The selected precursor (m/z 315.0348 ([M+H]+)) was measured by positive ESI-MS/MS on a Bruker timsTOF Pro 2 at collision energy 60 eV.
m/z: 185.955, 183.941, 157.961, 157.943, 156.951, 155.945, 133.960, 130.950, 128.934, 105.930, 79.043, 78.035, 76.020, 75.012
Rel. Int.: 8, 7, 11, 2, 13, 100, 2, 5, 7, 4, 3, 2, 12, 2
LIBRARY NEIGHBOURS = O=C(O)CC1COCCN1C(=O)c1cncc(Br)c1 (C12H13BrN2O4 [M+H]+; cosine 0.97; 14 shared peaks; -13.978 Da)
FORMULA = C12H15BrN2O3
SMILES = COC1CC(CO)N(C(=O)c2cncc(Br)c2)C1
